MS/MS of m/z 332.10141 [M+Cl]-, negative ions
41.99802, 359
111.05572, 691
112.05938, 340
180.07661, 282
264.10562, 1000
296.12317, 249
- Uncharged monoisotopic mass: 297.1325
- Candidate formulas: C8H20ClN7O3 (+1.3 ppm), C13H19N3O5 (-1.6 ppm), C12H25FNO2PS (-2.5 ppm), C14H23N3S2 (-4.5 ppm), C12H22F2NO3P (+5.0 ppm); 12 CHNOPSFCl formulas within 5 ppm
- Provide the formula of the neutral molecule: C13H19N3O5
- Annotate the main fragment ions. 111.05572 C5H7N2O-, 41.99802 CNO-
- Which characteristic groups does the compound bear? amide, alcohol, pyrimidine
- In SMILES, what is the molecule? CC(C)C(=O)Nc1ccn(C2CC(O)C(CO)O2)c(=O)n1
- Instrument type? Orbitrap ID-X
- CE: stepped or merged NCE 20/30/60
